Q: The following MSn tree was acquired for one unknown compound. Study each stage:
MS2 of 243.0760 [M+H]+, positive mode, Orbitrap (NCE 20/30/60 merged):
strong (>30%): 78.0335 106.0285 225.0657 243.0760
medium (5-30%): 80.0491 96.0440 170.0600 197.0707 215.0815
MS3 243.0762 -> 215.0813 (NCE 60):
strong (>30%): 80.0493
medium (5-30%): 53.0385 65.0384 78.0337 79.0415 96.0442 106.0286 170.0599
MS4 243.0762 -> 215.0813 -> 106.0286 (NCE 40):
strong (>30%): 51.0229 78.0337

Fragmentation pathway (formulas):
C13H11N2O3+ -(CO)-> C12H11N2O2+ -(C6H7NO)-> C6H4NO+
Provide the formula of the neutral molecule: C13H10N2O3
Translate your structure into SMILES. c1ncccc1C(=O)Nc1cccc(C(=O)O)c1
